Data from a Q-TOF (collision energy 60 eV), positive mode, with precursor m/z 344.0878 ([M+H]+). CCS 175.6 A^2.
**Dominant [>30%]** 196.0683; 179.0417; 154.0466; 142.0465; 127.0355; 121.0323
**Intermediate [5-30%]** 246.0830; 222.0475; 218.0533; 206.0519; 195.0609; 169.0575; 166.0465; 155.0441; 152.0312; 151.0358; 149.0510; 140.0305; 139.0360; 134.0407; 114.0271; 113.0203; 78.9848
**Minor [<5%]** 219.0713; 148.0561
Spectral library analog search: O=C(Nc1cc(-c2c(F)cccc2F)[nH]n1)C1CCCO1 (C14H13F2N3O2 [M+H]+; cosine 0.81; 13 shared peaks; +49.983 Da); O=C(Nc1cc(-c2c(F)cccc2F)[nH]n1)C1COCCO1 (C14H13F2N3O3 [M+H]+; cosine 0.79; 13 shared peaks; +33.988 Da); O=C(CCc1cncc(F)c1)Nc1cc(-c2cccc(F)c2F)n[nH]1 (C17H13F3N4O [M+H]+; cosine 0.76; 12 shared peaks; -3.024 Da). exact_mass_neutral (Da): 343.0802. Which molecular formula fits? C14H15F2N3O3S. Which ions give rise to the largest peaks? 246.0830 C13H10F2N3+, 222.0475 C10H6F2N3O+, 218.0533 C11H6F2N3+, 196.0683 C9H8F2N3+, 179.0417 C9H5F2N2+, 121.0323 C4H9O2S+, 114.0271 C6H4F2+, 78.9848 CH3O2S+. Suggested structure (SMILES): CS(=O)(=O)CCCC(=O)Nc1cc(-c2cccc(F)c2F)n[nH]1.
